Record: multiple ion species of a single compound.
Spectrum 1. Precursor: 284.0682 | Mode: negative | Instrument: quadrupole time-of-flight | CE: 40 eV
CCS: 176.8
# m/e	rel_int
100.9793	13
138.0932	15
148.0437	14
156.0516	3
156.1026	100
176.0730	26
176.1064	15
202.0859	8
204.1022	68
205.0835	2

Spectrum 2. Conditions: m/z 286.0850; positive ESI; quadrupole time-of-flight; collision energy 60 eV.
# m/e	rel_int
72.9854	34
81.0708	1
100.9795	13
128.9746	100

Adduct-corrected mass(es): 285.0755 from 284.0682 as [M-H]-; 285.0777 from 286.0850 as [M+H]+.
FORMULA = C13H16ClNO4
FRAGMENTS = from the [M-H]- precursor, 204.1022 C12H14NO2-; 176.1064 C11H14NO-; 156.1026 C8H14NO2-; 138.0932 C8H12NO-; 100.9793 C4H2ClO-
SMILES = O=C(O)CCC1CCCCN1C(=O)c1ccc(Cl)o1
